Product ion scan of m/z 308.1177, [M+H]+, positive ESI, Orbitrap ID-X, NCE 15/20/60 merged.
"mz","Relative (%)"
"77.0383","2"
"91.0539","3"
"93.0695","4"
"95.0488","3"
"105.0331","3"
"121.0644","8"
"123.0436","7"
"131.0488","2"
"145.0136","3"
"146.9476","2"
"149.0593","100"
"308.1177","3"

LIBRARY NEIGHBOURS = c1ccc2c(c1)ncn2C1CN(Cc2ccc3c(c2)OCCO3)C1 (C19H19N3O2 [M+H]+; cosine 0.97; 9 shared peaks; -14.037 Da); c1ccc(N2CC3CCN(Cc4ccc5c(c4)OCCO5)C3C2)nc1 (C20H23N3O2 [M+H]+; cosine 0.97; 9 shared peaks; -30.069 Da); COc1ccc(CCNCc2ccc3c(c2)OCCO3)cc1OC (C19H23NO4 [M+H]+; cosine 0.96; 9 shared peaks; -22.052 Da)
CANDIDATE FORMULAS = C13H17N5O2S (+0.4 ppm), C8H18ClN9S (+3.2 ppm), C10H15F6N3O (-4.9 ppm); 22 CHNOPSFCl formulas within 5 ppm
FORMULA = C13H17N5O2S
FRAGMENTS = 149.0593 C9H9O2+; 123.0436 C7H7O2+; 121.0644 C8H9O+
GROUPS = secondary amine, thioether, benzene ring
SMILES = Cn1nnnc1SCCNCc1ccc2c(c1)OCCO2
